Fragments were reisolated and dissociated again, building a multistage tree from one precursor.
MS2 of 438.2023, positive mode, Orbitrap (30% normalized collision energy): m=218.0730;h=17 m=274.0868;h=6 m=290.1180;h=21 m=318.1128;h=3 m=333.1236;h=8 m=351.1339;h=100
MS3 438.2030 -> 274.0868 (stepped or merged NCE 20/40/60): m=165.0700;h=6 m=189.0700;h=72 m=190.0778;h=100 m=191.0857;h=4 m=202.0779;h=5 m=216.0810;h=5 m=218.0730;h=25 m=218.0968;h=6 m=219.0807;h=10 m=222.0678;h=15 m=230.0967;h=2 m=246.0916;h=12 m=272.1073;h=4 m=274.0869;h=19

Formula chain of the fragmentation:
C24H28N3O5+ -(C6H16N2O3)-> C18H12NO2+
Adduct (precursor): [M+H]+. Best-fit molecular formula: C24H27N3O5. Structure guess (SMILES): C(#Cc1ccc(CN2CCOCC2)cc1)c1ccc(C(=O)NC(C(=O)NO)C(C)O)cc1.
